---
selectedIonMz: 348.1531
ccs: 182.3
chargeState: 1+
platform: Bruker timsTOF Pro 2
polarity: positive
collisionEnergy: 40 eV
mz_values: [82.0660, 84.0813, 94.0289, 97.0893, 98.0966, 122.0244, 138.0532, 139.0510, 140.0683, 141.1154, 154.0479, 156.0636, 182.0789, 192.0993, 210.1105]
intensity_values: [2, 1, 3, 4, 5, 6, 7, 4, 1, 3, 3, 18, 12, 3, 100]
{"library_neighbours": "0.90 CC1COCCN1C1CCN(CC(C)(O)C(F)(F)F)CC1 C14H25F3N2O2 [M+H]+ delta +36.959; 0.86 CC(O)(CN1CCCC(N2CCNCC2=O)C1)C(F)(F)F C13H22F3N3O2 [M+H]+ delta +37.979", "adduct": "[M+H]+", "candidate_formulas": "C11H26ClN3O7 (-0.3 ppm), C15H20F3N3O3 (+0.4 ppm), C17H27ClFNOS (-8.0 ppm), C10H21N9O3S (-8.6 ppm); 61 CHNOPSFCl formulas within 10 ppm", "formula": "C15H20F3N3O3", "name": "4-{[1-(3,3,3-trifluoro-2-hydroxy-2-methylpropyl)piperidin-4-yl]oxy}pyridine-2-carboxamide", "smiles": "FC(F)(F)C(C)(O)CN1CCC(Oc2ccnc(C(N)=O)c2)CC1"}
